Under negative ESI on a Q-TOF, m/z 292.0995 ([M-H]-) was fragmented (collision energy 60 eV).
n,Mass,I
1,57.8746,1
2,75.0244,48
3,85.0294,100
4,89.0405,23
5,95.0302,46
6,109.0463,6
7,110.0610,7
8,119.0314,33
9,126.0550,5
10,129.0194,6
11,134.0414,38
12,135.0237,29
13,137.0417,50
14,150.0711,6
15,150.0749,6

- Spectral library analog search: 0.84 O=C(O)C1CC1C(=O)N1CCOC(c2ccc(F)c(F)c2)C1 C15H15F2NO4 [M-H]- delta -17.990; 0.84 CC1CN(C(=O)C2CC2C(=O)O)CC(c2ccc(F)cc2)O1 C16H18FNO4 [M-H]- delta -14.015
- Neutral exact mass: 293.1063
- Which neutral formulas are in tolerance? C15H16FNO4 (+1.5 ppm), C12H17F2NO5 (-2.4 ppm), C10H16F5NO3 (+5.9 ppm), C13H15F4NO2 (+9.8 ppm), C12H20FNO4S (-10.0 ppm); 31 CHNOPSFCl formulas within 10 ppm
- Formula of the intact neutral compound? C15H16FNO4
- Precursor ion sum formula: C15H15FNO4-
- What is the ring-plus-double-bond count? 8
- Annotated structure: O1CCN(C(=O)C2CC2C(=O)O)CC1c1cccc(F)c1
